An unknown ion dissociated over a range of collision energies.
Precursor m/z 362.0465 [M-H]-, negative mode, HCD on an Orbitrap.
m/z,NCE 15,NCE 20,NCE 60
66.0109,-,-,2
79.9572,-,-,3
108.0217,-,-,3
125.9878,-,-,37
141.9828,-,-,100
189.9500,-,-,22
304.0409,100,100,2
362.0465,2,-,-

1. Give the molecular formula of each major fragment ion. 304.0409 C12H15ClNO4S-; 189.9500 C6H3ClO3S-; 125.9878 C6H3ClO-
2. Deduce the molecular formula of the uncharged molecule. C14H18ClNO6S
3. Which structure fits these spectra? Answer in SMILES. COC1CC(N(C)S(=O)(=O)c2ccc(OCC(=O)O)c(Cl)c2)C1
